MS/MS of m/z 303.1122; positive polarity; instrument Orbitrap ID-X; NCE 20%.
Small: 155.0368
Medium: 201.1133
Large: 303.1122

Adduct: [M+H]+. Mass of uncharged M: 302.1047. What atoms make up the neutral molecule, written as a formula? C14H15ClN6. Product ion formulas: 201.1133 C11H13N4+; 155.0368 C7H8ClN2+. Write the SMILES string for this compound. Cn1ccc2c(N3CC(Cn4cc(Cl)cn4)C3)ncnc21.
